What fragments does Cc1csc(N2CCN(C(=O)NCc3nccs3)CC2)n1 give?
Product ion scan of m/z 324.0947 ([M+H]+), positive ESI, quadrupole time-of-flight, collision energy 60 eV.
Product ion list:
[73.0115, 4]
[98.0066, 100] [C4H4NS+]
[100.0218, 3] [C4H6NS+]
[113.0303, 5]
[114.0380, 12]
[115.0331, 3] [C4H7N2S+]
[125.0174, 3] [C5H5N2S+]
[126.0379, 3] [C6H8NS+]
[127.0331, 3] [C5H7N2S+]
[139.0331, 10] [C6H7N2S+]
[140.0283, 3] [C5H6N3S+]
[140.0407, 4] [C6H8N2S+]
[141.0489, 37] [C6H9N2S+]
[153.0487, 8] [C7H9N2S+]
[167.0642, 4] [C8H11N2S+]
[168.0605, 2] [C7H10N3S+]
